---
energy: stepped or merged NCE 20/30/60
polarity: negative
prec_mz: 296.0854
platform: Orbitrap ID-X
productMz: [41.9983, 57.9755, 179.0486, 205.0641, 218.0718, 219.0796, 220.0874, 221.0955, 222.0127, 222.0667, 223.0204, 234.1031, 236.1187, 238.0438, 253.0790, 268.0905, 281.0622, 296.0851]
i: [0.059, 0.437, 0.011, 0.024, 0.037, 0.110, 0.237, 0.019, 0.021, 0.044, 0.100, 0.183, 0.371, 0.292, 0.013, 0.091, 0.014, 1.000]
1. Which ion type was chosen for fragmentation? [M-H]-
2. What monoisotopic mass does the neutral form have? 297.0936
3. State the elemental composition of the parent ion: C16H14N3OS-
4. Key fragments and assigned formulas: 238.0438 C13H8N3S-; 236.1187 C15H14N3-; 57.9755 CNS-
5. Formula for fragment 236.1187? C15H14N3-
6. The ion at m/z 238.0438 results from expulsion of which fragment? C3H6O
7. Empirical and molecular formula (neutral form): C16H15N3OS
8. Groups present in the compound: aniline nitrogen, nitrile, benzene ring
9. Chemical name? Tanaproget
10. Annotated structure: Cn1c(C#N)ccc1-c1ccc2c(c1)C(C)(C)OC(=S)N2
